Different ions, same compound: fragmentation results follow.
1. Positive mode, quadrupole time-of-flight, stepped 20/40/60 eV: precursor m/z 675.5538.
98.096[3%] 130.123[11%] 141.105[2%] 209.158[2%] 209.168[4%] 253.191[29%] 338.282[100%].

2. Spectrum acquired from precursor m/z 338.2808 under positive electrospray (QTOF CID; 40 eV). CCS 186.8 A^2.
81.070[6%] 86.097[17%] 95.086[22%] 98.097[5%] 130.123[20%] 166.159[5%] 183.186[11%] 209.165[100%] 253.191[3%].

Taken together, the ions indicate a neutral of 337.2733 from 675.5538 as [2M+H]+, 337.2735 from 338.2808 as [M+H]+.
1. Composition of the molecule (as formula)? C19H35N3O2
2. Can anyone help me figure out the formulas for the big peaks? from the [M+H]+ precursor, 209.165 C12H21N2O+; 183.186 C11H23N2+; 130.123 C7H16NO+; 95.086 C7H11+; 86.097 C5H12N+
3. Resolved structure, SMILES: O=C(NC1CCC(N2CCCCC2)CC1)NC1CCCCC1CO
